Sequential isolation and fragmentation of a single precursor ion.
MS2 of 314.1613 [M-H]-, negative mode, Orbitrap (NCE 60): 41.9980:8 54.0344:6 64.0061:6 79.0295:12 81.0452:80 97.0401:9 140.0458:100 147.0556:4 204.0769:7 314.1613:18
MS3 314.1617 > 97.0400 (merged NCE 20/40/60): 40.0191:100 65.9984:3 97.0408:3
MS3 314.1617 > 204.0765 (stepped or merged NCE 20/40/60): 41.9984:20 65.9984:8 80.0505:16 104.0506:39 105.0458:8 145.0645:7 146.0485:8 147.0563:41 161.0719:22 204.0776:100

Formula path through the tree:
C16H20N5O2- -(C12H15N3O)-> C4H5N2O-
C16H20N5O2- -(C6H10N2)-> C10H10N3O2-
Give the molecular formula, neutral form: C16H21N5O2. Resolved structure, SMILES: Cc1cnn(C2CC3CCC(C2)N3c2cc(=O)n(C)c(=O)[nH]2)c1.
